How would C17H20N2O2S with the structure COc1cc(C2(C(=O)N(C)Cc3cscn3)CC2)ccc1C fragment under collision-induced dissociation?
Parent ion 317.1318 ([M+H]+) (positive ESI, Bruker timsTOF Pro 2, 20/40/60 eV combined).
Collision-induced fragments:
161.0968 999 C11H13O+
146.0733 228 C10H10O+
105.0705 185 C8H9+
131.0496 122 C9H7O+
317.1324 109 C17H21N2O2S+
91.0549 69 C7H7+
189.0919 66 C12H13O2+
103.0549 58 C8H7+
129.0705 57 C10H9+
131.0861 56 C10H11+
286.0902 54 C16H16NO2S+
121.0654 50 C8H9O+
Ion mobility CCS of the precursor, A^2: 175.6
